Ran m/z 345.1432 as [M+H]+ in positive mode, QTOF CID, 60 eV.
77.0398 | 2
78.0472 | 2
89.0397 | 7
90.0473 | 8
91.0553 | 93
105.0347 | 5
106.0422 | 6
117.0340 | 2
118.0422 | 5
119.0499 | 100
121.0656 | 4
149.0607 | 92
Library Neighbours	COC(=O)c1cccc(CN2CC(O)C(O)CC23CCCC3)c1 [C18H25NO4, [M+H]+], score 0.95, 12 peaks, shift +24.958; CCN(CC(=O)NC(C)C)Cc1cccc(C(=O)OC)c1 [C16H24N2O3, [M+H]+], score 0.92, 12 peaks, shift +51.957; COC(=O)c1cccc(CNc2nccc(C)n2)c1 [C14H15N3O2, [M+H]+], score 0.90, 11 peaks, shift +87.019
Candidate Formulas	C13H21ClN6O3 (-1.3 ppm), C16H19F3N2O3 (+3.3 ppm), C15H21FN2O6 (-7.1 ppm), C13H21ClF4N4 (-9.2 ppm); 71 CHNOPSFCl formulas within 10 ppm
Formula	C16H19F3N2O3
Rdbe	7
Smiles	C(F)(F)(F)CNC(=O)C1CCCN1Cc1cccc(C(=O)OC)c1
